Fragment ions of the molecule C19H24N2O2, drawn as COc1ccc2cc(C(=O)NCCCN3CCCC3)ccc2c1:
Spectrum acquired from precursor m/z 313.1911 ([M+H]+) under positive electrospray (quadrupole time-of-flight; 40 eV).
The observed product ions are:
moz: 242.118; height: 13 / moz: 185.060; height: 100
moz: 157.065; height: 16
